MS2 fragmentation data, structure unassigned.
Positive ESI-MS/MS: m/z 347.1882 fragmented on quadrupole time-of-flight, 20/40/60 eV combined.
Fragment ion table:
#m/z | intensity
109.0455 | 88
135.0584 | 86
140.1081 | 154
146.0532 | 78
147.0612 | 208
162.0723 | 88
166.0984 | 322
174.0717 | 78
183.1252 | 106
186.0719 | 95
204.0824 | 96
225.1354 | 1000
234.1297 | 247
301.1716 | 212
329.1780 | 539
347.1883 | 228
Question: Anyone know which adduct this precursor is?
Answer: [M+H]+
Question: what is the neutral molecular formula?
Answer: C18H23FN4O2
Question: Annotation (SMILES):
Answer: CC(C)CCn1cc(C(=O)N2CC(O)CC2c2cccc(F)c2)nn1
